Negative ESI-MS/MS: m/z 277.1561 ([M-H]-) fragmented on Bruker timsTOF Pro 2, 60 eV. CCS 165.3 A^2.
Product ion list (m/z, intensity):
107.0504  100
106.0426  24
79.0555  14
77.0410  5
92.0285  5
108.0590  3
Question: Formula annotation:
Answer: C15H22N2O3
Question: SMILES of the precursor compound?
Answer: N(CCCN1CCOCC1)C(=O)Cc1cccc(O)c1
Question: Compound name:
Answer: 2-(3-hydroxyphenyl)-N-[3-(morpholin-4-yl)propyl]acetamide
